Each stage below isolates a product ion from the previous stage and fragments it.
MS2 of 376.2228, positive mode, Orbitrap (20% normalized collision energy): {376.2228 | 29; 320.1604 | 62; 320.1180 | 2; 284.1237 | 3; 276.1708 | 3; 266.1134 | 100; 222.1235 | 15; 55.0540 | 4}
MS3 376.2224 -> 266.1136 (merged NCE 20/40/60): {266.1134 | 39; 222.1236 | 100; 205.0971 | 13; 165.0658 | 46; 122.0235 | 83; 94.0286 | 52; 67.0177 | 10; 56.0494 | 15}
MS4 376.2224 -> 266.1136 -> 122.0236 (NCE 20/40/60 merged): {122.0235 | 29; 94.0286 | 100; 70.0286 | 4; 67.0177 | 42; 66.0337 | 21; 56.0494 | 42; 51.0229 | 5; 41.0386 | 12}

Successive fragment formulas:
C20H30N3O4+ -(C8H14)-> C12H16N3O4+ -(C6H12N2O2)-> C6H4NO2+
1. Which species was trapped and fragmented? [M+H]+
2. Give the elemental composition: C20H29N3O4
3. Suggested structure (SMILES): O(C(=O)N1CCN(C(=O)c2ccnc(OCC3CC3)c2)C(C)C1)C(C)(C)C
